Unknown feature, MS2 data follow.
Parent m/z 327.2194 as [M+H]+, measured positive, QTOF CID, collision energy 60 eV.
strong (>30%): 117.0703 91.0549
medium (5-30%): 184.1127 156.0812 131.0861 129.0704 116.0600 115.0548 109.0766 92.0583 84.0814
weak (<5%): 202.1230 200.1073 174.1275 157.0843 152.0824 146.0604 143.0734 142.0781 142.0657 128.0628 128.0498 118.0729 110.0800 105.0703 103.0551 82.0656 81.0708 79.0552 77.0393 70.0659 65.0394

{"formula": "C19H26N4O", "name": "2-benzyl-N-[2-(1-methyl-1H-pyrazol-4-yl)ethyl]piperidine-1-carboxamide", "smiles": "Cn1cc(CCNC(=O)N2CCCCC2Cc2ccccc2)cn1"}
